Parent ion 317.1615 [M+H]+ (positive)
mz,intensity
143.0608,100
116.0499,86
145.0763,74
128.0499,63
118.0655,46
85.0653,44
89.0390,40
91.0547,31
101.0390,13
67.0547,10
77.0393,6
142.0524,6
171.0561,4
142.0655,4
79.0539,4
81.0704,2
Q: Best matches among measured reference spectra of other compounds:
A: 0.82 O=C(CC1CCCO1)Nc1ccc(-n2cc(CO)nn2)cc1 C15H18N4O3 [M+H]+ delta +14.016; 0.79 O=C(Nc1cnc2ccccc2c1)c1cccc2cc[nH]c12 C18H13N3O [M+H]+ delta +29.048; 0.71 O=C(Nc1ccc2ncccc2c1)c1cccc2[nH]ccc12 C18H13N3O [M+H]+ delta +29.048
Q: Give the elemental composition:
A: C16H20N4O3
Q: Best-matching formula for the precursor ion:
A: C16H21N4O3+
Q: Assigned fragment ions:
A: 143.0608 C9H7N2+, 128.0499 C9H6N+, 118.0655 C8H8N+, 116.0499 C8H6N+, 91.0547 C7H7+, 89.0390 C7H5+, 85.0653 C5H9O+, 67.0547 C5H7+
Q: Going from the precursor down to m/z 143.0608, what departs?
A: C7H14N2O3
Q: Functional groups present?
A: amide; alcohol; benzene ring
Q: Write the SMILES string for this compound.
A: C1CCCOC1CC(=O)Nc1ccc(-n2cc(CO)nn2)cc1
Q: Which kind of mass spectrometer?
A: Bruker timsTOF Pro 2
Q: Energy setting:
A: 60 eV
Q: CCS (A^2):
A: 186.3
